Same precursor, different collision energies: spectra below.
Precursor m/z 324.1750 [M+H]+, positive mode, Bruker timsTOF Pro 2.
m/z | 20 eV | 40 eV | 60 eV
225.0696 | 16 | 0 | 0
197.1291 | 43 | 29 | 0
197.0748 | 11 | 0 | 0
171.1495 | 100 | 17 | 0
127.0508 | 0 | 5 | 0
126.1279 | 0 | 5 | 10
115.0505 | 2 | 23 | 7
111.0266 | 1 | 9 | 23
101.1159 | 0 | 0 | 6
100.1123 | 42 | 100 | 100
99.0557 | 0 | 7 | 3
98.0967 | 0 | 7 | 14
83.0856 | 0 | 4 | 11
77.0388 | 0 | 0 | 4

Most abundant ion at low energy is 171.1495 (C9H19N2O+); at high energy it is 100.1123 (C6H14N+).
1. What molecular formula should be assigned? C16H25N3O2S
2. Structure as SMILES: CC(NC(=O)NCCc1cccs1)C(=O)N1CCCCC1C
